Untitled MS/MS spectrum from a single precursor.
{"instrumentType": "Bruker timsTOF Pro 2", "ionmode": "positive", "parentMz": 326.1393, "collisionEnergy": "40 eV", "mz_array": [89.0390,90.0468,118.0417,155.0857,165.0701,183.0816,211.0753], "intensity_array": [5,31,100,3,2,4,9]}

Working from [M+H]+: M = 326.1393 - 1.0073 = 325.1320 Da.
The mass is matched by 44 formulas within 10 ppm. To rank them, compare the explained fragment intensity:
C12H19N7O2S -0.2 ppm, 100%
C19H19NO4 +1.9 ppm, 100%
C17H16FN5O -5.7 ppm, 100%
C12H16FN7O3 +6.6 ppm, 100%
Tied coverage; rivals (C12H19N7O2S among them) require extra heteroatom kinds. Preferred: C19H19NO4, +1.9 ppm, RDBE 11.
Assigned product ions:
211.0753 C14H11O2+, loss of C5H9NO2
183.0816 C13H11O+, loss of C6H9NO3
118.0417 C8H6O+, loss of C11H14NO3
90.0468 C7H6+, loss of C12H14NO4
89.0390 C7H5+, loss of C12H15NO4
Fragment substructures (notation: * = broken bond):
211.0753 *C(=O)c1ccc(COc2ccccc2)cc1
183.0816 *c1ccc(COc2ccccc2)cc1
118.0417 *Cc1ccc(C(*)=O)cc1
90.0468 *Cc1ccc(*)cc1
The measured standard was (2R)-1-[4-(phenoxymethyl)benzoyl]pyrrolidine-2-carboxylic acid (C19H19NO4), SMILES O=C(O)C1CCCN1C(=O)c1ccc(COc2ccccc2)cc1.
